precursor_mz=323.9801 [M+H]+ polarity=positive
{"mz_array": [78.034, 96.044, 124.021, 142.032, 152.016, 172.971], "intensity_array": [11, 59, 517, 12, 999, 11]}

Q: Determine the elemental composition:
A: C12H10BrN3OS
Q: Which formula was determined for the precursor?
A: C12H11BrN3OS+
Q: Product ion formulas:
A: 152.016 C7H6NOS+; 124.021 C6H6NS+
Q: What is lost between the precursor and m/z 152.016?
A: C5H5BrN2
Q: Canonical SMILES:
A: O=C(CSc1ccccn1)Nc1ccc(Br)cn1
Q: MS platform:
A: Orbitrap ID-X
Q: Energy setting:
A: stepped or merged NCE 15/20/60
